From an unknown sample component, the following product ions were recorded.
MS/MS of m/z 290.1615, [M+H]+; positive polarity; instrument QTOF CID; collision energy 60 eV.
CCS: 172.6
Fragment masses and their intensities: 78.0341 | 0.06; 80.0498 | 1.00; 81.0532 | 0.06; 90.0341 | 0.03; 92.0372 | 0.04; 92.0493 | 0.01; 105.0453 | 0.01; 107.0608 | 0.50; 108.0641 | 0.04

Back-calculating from [M+H]+, 290.1615 - 1.0073 yields a neutral mass of 289.1542 Da.
formula_candidates=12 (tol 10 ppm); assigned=C14H19N5O2; error=+1.2 ppm; rdbe=8
Sub-formulas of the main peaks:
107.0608 C6H7N2+, loss of C8H13N3O2
92.0372 C5H4N2+, loss of C9H16N3O2
80.0498 C5H6N+, loss of C9H14N4O2
78.0341 C5H4N+, loss of C9H16N4O2
These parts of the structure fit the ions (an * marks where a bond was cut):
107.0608 *Cc1cccnc1N
92.0372 *c1cccnc1N
80.0498 *c1cccnc1*
78.0341 *c1cccnc1*
The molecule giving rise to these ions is Cc1noc(C2CN(Cc3cccnc3N)CC(C)O2)n1 (C14H19N5O2).
